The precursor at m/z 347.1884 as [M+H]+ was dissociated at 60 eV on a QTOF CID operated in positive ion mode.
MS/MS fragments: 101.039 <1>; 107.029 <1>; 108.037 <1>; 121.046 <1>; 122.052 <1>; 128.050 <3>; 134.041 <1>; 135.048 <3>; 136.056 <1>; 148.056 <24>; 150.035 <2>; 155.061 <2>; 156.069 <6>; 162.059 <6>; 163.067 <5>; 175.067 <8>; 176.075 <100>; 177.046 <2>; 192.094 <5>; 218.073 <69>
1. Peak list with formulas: 218.073 C11H9FN3O+, 192.094 C10H11FN3+, 176.075 C10H9FN2+, 175.067 C10H8FN2+, 163.067 C9H8FN2+, 162.059 C9H7FN2+, 156.069 C10H8N2+, 128.050 C9H6N+
2. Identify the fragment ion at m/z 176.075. C10H9FN2+
3. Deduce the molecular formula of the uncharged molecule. C18H23FN4O2
4. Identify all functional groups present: methoxy; urea; benzene ring; imidazole; aryl fluoride
5. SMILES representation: COC1CCCCC1NC(=O)NCc1ccc(-n2ccnc2)c(F)c1
